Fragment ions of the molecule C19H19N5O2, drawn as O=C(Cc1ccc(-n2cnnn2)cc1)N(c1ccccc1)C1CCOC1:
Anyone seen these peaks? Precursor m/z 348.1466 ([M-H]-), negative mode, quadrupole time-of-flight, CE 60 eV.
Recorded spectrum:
MAJOR [>30%] at m/z 129.046.
MODERATE [5-30%] at m/z 77.039 [C6H5-] 102.035 [C7H4N-] 104.050 [C7H6N-] 106.066 [C7H8N-] 116.050 [C8H6N-] 128.038 134.061 [C8H8NO-] 156.033 157.040.
MINOR [<5%] at m/z 92.051 [C6H6N-] 132.044 [C8H6NO-].
Ion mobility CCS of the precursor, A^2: 190.3
